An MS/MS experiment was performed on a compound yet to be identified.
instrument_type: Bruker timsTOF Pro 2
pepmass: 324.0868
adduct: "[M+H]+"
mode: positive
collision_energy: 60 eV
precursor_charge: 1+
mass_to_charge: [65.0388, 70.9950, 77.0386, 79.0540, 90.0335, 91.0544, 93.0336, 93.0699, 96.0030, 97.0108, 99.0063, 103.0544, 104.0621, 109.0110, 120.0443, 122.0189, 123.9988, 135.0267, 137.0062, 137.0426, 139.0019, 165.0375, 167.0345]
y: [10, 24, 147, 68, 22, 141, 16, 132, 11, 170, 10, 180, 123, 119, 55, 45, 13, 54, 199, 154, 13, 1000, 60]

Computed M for [M+H]+: 324.0868 - 1.0073 = 323.0795
Accurate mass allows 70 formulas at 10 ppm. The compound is C16H15F2NO2S (+1.1 ppm, 9 rings plus double bonds).
Subformula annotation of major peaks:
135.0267 C8H7S+, loss of C8H9F2NO2
122.0189 C7H6S+, loss of C9H10F2NO2
120.0443 C7H6NO+, loss of C9H10F2OS
109.0110 C6H5S+, loss of C10H11F2NO2
97.0108 C5H5S+, loss of C11H11F2NO2
79.0540 C6H7+, loss of C10H9F2NO2S
77.0386 C6H5+, loss of C10H11F2NO2S; phenyl
Here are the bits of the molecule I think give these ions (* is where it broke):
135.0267 *c1cc2c(s1)CCCC2
120.0443 *C(=O)Nc1ccccc1*
79.0540 *c1ccccc1*
77.0386 *c1ccccc1*
Conclusion: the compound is c1(NC(=O)c2cc3c(s2)CCCC3)ccccc1OC(F)F, formula C16H15F2NO2S.
